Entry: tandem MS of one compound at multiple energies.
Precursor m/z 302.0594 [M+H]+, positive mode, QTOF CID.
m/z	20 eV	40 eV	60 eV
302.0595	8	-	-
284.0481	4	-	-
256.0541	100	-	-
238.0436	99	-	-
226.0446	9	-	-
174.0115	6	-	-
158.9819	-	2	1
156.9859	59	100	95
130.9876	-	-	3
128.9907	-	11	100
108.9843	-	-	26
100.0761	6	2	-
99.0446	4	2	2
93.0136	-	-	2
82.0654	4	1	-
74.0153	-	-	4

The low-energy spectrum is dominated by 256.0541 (C12H12ClFNO2+), the high-energy spectrum by 128.9907 (C6H3ClF+).
- Interpreted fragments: 256.0541 C12H12ClFNO2+; 238.0436 C12H10ClFNO+; 156.9859 C7H3ClFO+; 128.9907 C6H3ClF+; 108.9843 C6H2Cl+
- State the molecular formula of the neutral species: C13H13ClFNO4
- Structure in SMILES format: O=C(NC1(C(=O)O)CCOCC1)c1cc(Cl)ccc1F
